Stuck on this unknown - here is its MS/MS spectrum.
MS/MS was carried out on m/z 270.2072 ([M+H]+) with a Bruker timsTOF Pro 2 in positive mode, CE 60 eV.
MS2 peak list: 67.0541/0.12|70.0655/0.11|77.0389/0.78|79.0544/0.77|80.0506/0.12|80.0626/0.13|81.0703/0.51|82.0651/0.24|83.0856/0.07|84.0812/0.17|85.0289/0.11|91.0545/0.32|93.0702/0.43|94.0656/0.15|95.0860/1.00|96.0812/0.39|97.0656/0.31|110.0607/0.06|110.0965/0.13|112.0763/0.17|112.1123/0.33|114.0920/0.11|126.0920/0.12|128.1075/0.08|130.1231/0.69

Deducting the [M+H]+ adduct from the precursor gives 270.2072 - 1.0073 = 269.1999 Da.
Note: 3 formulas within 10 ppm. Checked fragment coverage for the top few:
C15H27NO3 +3.1 ppm, 85%
C13H24FN5 -6.1 ppm, 88%
C8H24FN7O2 +8.8 ppm, 13%
Explained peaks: C15H27NO3 ties C13H24FN5. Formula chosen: C15H27NO3 (+3.1 ppm, RDBE 3).
Key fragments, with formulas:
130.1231 C7H16NO+, loss of C8H12O2
96.0812 C6H10N+, loss of C9H18O3
95.0860 C7H11+, loss of C8H17NO3
93.0702 C7H9+, loss of C8H19NO3
81.0703 C6H9+, loss of C9H19NO3
79.0544 C6H7+, loss of C9H21NO3
77.0389 C6H5+, loss of C9H23NO3
For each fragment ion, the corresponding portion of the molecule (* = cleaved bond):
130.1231 *N1CCC(CCO)CC1
96.0812 *CC1CCN(*)CC1
Final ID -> O=C(CCC1CCCCO1)N1CCC(CCO)CC1 | C15H27NO3
